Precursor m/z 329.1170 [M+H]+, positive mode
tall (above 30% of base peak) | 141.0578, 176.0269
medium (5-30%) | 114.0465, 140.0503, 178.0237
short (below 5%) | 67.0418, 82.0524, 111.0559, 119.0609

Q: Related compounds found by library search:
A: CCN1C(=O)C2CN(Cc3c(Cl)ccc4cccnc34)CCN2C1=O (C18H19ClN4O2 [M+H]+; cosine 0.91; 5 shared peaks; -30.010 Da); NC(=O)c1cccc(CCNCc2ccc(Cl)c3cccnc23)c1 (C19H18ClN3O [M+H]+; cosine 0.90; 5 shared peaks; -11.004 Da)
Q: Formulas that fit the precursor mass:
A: C17H17ClN4O (+1.9 ppm), C17H16F4O2 (+3.3 ppm), C12H25O6PS (-3.7 ppm), C19H17FO4 (-4.2 ppm), C11H18F2N2O7 (+4.6 ppm); 66 CHNOPSFCl formulas within 10 ppm
Q: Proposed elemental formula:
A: C17H17ClN4O
Q: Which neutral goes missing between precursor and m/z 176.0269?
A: C7H11N3O
Q: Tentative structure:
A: OC1CC(NCc2cc(Cl)cc3cccnc23)C1n1cccn1
Q: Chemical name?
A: (1R,2R,3S)-3-{[(6-chloroquinolin-8-yl)methyl]amino}-2-(1H-pyrazol-1-yl)cyclobutan-1-ol
Q: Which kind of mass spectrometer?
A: Bruker timsTOF Pro 2
Q: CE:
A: 60 eV
Q: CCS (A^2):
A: 174.7
